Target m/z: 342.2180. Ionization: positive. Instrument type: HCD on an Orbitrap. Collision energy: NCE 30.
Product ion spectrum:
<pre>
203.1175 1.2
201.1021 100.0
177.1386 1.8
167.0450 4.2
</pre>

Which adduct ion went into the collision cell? [M+H]+. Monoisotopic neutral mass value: 341.2103. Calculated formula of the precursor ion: C20H28N3O2+. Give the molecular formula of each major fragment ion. 201.1021 C12H13N2O+. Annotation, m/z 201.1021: C12H13N2O+. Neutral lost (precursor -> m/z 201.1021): C8H15NO. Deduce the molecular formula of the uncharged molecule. C20H27N3O2. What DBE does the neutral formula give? 9. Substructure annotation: amide; methoxy; benzene ring; imidazole. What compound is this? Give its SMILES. COc1ccc(C(NC(=O)C2CCCCCC2)c2nccn2C)cc1.
